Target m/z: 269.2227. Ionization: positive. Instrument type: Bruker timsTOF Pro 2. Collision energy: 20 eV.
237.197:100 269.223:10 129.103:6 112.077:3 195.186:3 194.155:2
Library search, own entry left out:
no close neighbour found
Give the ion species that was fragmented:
[M+H]+
Neutral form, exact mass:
268.2151
Possible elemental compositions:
C15H28N2O2 (+1.3 ppm), C8H25FN8O (+7.0 ppm)
Write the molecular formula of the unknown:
C15H28N2O2
What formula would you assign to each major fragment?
237.197 C14H25N2O+; 129.103 C6H13N2O+
So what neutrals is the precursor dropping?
CH4O (methanol) to 237.197
2D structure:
COC1(CN2CCN(C(C)=O)CC2)CCCCCC1
